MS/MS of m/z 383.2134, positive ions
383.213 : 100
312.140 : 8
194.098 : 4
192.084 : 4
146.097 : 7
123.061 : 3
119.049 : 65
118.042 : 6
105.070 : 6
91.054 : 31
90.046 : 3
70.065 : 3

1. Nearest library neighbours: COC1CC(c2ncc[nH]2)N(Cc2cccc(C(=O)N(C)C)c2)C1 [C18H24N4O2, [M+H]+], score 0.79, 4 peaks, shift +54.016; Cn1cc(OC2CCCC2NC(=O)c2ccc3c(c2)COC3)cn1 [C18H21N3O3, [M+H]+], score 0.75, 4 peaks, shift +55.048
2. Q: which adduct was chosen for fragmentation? [M+H]+
3. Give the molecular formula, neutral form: C23H27FN2O2
4. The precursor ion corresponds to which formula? C23H28FN2O2+
5. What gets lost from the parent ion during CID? C4H9N (pyrrolidine) to 312.140
6. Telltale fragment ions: 91.054 = benzyl/tropylium; 70.065 = pyrrolinium (proline/pyrrolidine immonium)
7. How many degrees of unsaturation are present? 11
8. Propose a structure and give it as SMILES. Cc1cc(C2CN(C(=O)c3ccc(CN4CCCC4)cc3)CCO2)ccc1F
9. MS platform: Bruker timsTOF Pro 2
10. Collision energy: 20/40/60 eV combined
11. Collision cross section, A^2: 209.2
